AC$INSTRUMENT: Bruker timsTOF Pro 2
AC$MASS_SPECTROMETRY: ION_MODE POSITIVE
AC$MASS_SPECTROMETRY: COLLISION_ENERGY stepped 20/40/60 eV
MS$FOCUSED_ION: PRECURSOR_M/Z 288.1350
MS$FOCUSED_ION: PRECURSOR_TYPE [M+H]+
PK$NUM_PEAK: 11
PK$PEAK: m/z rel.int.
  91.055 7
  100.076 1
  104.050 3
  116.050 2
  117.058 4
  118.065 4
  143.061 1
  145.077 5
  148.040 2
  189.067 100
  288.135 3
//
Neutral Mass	287.1270
Formula	C15H17N3O3
Smiles	n1(-c2ccc(C(=O)OC(C)CNC(C)=O)cc2)ccnc1
